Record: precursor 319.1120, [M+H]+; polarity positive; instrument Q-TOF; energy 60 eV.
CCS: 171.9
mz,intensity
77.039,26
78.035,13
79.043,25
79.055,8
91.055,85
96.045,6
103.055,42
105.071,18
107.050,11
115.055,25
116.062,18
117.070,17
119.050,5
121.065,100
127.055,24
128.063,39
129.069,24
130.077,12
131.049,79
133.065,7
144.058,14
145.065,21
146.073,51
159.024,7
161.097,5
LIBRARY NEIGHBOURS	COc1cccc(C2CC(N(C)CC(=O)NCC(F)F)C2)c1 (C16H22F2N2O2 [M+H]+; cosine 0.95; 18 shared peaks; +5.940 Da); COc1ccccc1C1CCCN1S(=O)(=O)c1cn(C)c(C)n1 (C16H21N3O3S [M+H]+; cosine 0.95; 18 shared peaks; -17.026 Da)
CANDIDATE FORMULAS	C16H18N2O3S (+2.9 ppm), C12H24ClFO4S (-6.5 ppm), C13H22N2O3S2 (-7.7 ppm), C15H17F3O4 (-10.0 ppm); 66 CHNOPSFCl formulas within 10 ppm
FORMULA	C16H18N2O3S
DIAGNOSTIC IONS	91.055 = benzyl/tropylium, 77.039 = phenyl
RDBE	9
SMILES	COc1ccc(C(NS(=O)(=O)c2cccnc2)C2CC2)cc1
